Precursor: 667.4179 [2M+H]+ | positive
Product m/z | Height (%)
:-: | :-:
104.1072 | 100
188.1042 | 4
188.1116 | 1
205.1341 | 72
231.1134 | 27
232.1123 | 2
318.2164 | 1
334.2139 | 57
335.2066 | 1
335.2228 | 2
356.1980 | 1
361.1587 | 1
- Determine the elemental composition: C18H27N3O3
- Determine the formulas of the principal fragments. 334.2139 C18H28N3O3+; 231.1134 C13H15N2O2+; 205.1341 C12H17N2O+; 104.1072 C5H14NO+
- Groups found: amide, alcohol, urea, benzene ring, piperidine
- Assigned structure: CC(C)C(CO)NC(=O)NC1CCN(C(=O)c2ccccc2)CC1
- MS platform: Bruker timsTOF Pro 2
- CE: 40 eV
- CCS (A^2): 250.8
